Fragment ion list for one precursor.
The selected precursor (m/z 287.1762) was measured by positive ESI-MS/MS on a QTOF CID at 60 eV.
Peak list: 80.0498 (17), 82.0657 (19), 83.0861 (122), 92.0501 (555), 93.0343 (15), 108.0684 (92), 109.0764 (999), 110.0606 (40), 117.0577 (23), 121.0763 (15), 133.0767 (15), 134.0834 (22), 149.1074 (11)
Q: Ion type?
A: [M+H]+
Q: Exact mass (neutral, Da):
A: 286.1681
Q: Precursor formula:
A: C17H23N2O2+
Q: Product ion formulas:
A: 110.0606 C6H8NO+, 109.0764 C6H9N2+, 108.0684 C6H8N2+, 92.0501 C6H6N+, 83.0861 C6H11+
Q: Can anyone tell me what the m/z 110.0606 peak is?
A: C6H8NO+
Q: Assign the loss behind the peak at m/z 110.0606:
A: C11H15NO
Q: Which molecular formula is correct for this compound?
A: C17H22N2O2
Q: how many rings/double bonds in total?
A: 8
Q: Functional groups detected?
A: amide, benzene ring
Q: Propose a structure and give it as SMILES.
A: O=C(Nc1cccc(NC(=O)C2CC2)c1)C1CCCCC1
Q: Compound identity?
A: N-(3-cyclopropaneamidophenyl)cyclohexanecarboxamide
